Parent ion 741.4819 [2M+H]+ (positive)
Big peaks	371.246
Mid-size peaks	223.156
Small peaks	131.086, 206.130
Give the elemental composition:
C21H30N4O2
PRECURSOR_FORMULA:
C42H61N8O4+
Key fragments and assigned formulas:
371.246 C21H31N4O2+, 223.156 C11H19N4O+
Rings/DBs:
9
Suggested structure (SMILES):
CC(C)c1nc2c(n1C)CCN(C(=O)NC(CCCO)c1ccccc1)C2
Instrument:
Bruker timsTOF Pro 2
CE:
40 eV
CCS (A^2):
266.4
